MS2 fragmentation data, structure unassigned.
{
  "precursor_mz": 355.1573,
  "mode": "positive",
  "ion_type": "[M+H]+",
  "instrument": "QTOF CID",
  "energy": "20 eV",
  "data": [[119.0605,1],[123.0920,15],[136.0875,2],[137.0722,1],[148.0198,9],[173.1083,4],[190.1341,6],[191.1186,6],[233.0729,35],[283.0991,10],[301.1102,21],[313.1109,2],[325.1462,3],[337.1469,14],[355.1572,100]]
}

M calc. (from [M+H]+): 355.1573 - 1.0073 = 354.1500 Da
formula_candidates=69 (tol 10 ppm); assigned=C19H19FN4O2; error=+2.3 ppm; rdbe=12
The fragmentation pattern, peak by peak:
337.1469 C19H18FN4O+, loss of water (H2O)
301.1102 C15H14FN4O2+, loss of C4H6
283.0991 C15H12FN4O+, loss of C4H8O
233.0729 C12H10FN2O2+, loss of C7H10N2
190.1341 C11H16N3+, loss of C8H4FNO2
148.0198 C8H3FNO+, loss of C11H17N3O
123.0920 C7H11N2+, loss of C12H9FN2O2
ID: Fc1ccc(C(=O)NC2CCOC2c2cnn(CC3CC3)c2)cc1C#N  FORMULA: C19H19FN4O2
